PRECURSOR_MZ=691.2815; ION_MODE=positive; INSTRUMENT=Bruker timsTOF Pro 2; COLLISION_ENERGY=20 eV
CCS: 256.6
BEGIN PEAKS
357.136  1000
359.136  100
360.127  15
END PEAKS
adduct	[2M+Na]+
neutral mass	334.1463
formula	C16H22N4O2S
